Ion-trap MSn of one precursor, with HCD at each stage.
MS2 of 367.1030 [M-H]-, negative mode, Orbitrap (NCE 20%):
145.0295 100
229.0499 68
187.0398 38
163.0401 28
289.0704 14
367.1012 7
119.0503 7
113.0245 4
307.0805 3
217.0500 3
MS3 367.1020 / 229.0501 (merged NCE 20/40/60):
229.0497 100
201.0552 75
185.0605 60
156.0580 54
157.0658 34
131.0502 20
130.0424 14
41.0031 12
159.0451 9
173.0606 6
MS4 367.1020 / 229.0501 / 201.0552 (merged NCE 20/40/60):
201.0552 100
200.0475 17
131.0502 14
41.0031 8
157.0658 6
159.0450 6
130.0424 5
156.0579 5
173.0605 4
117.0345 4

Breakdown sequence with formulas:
C17H19O9-, minus C4H10O5 gives C13H9O4-, minus CO gives C12H9O3-
Best-fit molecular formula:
C17H20O9
Ontology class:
Cinnamic acids and derivatives / Hydroxycinnamic acids and derivatives
Any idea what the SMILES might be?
CC(=O)OC1C(O)C(CO)OC(O)C1OC(=O)C=Cc1ccc(O)cc1
